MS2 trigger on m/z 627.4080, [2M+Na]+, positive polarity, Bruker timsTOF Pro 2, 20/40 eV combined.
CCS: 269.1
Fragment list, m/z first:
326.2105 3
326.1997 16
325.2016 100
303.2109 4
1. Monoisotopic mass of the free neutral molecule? 302.2107
2. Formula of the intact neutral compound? C17H26N4O
